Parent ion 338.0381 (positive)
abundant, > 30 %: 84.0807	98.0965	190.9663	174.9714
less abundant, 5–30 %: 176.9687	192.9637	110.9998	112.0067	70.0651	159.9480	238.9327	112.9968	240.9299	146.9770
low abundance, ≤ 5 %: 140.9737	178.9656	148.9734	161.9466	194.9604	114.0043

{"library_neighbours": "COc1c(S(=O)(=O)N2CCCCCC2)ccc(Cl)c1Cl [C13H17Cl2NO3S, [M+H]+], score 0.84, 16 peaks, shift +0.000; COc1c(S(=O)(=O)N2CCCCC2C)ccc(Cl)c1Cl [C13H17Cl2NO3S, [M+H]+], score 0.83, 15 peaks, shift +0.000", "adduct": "[M+H]+", "candidate_formulas": "C11H11Cl2F2N5O (-0.1 ppm), C13H17Cl2NO3S (+0.6 ppm), C10H16ClF3NO2PS (+8.4 ppm); 106 CHNOPSFCl formulas within 10 ppm", "formula": "C13H17Cl2NO3S", "diagnostic_ions": "84.0807 = tetrahydropyridinium (piperidine type)", "groups": "methoxy; sulfonamide; benzene ring; piperidine; aryl chloride", "smiles": "COc1cc(Cl)c(S(=O)(=O)N2CCCC(C)C2)cc1Cl", "instrument": "Bruker timsTOF Pro 2", "collision_energy": "40 eV", "ccs": "168.7"}
